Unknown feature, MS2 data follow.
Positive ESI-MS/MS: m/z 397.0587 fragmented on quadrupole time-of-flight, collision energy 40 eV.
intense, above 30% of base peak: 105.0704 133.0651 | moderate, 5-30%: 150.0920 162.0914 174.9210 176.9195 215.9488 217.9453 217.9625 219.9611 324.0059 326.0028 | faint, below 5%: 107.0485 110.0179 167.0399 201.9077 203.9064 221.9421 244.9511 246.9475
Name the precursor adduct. [M+H]+. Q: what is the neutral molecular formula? C17H21BrN2O2S. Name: 2-(4-bromothiophen-2-yl)-2-(dimethylamino)-N-[2-(4-methylphenoxy)ethyl]acetamide. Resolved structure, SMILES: Cc1ccc(OCCNC(=O)C(c2cc(Br)cs2)N(C)C)cc1.
